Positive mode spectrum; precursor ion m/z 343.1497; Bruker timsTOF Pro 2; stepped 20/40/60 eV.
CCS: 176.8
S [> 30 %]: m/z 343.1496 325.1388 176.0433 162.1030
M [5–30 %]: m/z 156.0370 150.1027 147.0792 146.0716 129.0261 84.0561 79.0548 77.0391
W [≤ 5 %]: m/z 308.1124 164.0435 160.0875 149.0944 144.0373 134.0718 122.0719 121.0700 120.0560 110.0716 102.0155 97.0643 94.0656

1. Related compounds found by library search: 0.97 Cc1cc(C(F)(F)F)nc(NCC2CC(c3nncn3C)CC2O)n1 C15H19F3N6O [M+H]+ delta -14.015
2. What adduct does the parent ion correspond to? [M+H]+
3. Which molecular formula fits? C14H17F3N6O
4. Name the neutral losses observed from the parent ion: H2O (water) to 325.1388
5. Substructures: alcohol, pyrimidine, trifluoromethyl
6. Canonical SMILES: Cn1cnnc1C1CC(O)C(CNc2nccc(C(F)(F)F)n2)C1
